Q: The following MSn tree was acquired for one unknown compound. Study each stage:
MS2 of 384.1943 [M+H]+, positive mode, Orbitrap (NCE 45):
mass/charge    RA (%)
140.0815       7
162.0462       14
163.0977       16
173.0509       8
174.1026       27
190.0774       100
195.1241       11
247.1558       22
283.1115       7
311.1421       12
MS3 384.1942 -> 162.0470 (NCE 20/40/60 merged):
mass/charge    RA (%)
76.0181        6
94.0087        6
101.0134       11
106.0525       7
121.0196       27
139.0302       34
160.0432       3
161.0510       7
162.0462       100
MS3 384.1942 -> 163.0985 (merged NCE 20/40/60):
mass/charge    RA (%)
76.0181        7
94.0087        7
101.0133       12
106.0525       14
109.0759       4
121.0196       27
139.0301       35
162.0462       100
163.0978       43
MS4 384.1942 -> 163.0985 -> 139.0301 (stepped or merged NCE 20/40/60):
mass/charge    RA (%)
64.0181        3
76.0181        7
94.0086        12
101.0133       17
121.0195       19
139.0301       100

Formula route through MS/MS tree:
C19H23FN7O+ -(C11H18N4O)-> C8H5FN3+
Top-ranked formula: C19H22FN7O
What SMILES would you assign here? Cc1nc(C(=O)N(C)C)nc(N2CCC(Nc3ncc(C#N)cc3F)C2)c1C
